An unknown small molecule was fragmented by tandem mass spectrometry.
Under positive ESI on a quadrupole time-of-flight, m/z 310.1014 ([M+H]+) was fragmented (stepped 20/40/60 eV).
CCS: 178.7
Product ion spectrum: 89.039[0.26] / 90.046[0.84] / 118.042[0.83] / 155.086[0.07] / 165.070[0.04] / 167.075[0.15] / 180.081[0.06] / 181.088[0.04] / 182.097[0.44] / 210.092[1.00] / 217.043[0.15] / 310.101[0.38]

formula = C17H15N3OS
name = 4-[(1H-imidazol-2-ylsulfanyl)methyl]-N-phenylbenzamide
smiles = O=C(Nc1ccccc1)c1ccc(CSc2ncc[nH]2)cc1
